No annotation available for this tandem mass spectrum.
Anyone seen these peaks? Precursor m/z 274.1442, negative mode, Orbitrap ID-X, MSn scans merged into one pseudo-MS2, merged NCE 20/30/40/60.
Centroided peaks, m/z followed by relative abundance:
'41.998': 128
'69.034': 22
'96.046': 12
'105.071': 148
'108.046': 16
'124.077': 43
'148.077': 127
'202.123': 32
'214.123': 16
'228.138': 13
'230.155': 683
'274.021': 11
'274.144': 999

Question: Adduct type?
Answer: [M-H]-
Question: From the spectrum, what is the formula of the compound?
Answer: C16H21NO3
Question: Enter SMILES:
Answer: c1(C)cccc(C(=O)N2CCC(CC(=O)O)CC2)c1C
